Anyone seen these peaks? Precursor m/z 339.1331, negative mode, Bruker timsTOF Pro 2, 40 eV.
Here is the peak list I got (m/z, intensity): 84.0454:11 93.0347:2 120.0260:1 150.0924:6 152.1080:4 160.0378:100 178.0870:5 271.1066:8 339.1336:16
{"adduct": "[M-H]-", "candidate_formulas": "C17H19F3N2O2 (+1.5 ppm), C16H30Cl2OS (+2.7 ppm), C22H22ClF (+2.9 ppm), C19H26ClFS (-7.1 ppm), C14H23F3N2O2S (-8.4 ppm); 62 CHNOPSFCl formulas within 10 ppm", "formula": "C17H19F3N2O2", "fragments": "271.1066 C13H14F3N2O-, 160.0378 C7H5F3N-, 84.0454 C4H6NO-", "smiles": "O=C(Nc1cccc(C(F)(F)F)c1)C1CCN(C(=O)C2CC2)CC1"}
